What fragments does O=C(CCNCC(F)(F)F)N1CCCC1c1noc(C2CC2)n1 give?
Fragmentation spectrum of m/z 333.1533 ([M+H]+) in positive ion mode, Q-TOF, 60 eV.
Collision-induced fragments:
68.050 28
69.034 22
70.066 999
92.031 533
95.061 25
112.038 666
CCS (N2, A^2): 176.8
